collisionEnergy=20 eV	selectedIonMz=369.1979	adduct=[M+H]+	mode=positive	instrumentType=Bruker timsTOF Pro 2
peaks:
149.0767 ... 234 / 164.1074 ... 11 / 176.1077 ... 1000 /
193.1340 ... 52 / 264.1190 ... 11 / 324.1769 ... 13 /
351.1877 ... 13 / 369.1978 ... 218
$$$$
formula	C22H25FN2O2
rdbe	11
groups	amide, benzene ring, aryl fluoride
smiles	CC(C)C(=O)Nc1cccc(CNC(=O)C2(c3cccc(F)c3)CCC2)c1
